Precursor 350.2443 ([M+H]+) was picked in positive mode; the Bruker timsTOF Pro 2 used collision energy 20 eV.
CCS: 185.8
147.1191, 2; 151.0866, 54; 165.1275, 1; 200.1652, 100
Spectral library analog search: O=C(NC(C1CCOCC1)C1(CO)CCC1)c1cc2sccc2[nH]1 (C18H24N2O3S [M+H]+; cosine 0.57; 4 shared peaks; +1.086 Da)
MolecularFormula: C19H31N3O3
Write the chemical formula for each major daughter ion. 200.1652 C11H22NO2+, 151.0866 C8H11N2O+
Substructure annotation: amide, alcohol, secondary amine
Best-matching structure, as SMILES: CN(C)C(=O)c1ccc(CNC(C2CCOCC2)C2(CO)CCC2)[nH]1
Which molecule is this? 5-[({[1-(hydroxymethyl)cyclobutyl](oxan-4-yl)methyl}amino)methyl]-N,N-dimethyl-1H-pyrrole-2-carboxamide
